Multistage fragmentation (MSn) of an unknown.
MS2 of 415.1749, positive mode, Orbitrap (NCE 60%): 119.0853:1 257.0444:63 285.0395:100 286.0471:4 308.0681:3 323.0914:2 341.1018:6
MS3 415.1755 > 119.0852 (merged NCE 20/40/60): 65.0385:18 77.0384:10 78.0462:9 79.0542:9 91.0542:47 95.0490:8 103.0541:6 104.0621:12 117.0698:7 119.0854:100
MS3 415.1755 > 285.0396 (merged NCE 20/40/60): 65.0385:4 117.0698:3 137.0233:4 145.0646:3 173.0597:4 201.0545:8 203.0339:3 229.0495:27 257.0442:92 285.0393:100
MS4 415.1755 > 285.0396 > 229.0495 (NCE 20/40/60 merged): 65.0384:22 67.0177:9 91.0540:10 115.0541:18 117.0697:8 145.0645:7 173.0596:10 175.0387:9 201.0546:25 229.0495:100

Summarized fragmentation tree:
C23H27O7+ -(C8H18O)-> C15H9O6+ -(C2O2)-> C13H9O4+
Which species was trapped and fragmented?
[M+H]+
Formula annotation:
C23H26O7
Assign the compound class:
Organoheterocyclic compounds > Benzopyrans
Which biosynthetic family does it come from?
Shikimates and Phenylpropanoids; Xanthones; Plant xanthones
Suggested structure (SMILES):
CC(C)=CCc1c(O)cc2oc3cc(O)c(O)c(CCC(C)(C)O)c3c(=O)c2c1O
Assigned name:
Garcinone C
List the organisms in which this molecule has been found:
Garcinia mangostana, Garcinia xipshuanbannaensis
